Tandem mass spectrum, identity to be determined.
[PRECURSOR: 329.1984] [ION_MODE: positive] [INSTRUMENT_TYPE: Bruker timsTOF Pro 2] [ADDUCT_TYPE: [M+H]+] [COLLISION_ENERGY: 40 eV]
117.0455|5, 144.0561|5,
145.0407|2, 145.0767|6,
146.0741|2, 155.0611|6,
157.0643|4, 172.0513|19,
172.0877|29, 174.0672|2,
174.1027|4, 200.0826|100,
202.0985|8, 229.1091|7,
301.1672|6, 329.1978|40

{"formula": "C18H24N4O2", "groups": "amide; aniline nitrogen; benzene ring; pyrrolidine; pyrimidine", "smiles": "CCNc1ncnc2cc(C(=O)N3CCC(COCC)C3)ccc12", "name": "7-[3-(ethoxymethyl)pyrrolidine-1-carbonyl]-N-ethylquinazolin-4-amine"}
